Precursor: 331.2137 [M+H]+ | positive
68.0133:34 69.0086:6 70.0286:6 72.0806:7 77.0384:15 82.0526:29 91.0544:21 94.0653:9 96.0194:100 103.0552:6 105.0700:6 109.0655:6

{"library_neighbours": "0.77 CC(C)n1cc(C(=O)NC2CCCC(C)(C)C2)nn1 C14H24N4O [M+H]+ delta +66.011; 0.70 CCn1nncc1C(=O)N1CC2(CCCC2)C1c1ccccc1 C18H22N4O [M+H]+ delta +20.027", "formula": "C18H26N4O2", "smiles": "Cc1cccc(OC(CC)CNC(=O)c2cn(C(C)(C)C)nn2)c1", "name": "1-tert-butyl-N-[2-(3-methylphenoxy)butyl]-1H-1,2,3-triazole-4-carboxamide", "instrument": "Bruker timsTOF Pro 2", "collision_energy": "60 eV", "ccs": "189.3"}
